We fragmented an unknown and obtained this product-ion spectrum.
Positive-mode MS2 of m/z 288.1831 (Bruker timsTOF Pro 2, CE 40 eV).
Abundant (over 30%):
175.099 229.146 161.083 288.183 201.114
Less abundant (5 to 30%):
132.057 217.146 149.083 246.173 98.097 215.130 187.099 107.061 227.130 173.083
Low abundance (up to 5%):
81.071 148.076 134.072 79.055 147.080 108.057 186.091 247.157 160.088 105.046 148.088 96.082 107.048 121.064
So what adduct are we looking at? [M+H]+
Empirical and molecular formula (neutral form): C15H21N5O
Please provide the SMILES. CC(=O)NCC1CCCN(c2nc(C)nc3[nH]ccc23)C1
